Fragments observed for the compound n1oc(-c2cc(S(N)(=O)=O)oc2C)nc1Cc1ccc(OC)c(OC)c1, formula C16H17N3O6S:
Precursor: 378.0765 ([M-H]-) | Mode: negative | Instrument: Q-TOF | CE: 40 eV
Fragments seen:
77.9655	100	NO2S-
79.9806	3	H2NO2S-
94.0301	8
119.0253	4	C6H3N2O-
120.0334	12	C6H4N2O-
122.0245	62
134.0365	4
147.0204	24	C7H3N2O2-
163.0389	5
226.0509	5
228.0082	29	C7H6N3O4S-
241.0623	4
299.1040	20	C16H15N2O4-
320.0336	19	C13H10N3O5S-
348.0295	23	C14H10N3O6S-
378.0745	9	C16H16N3O6S-
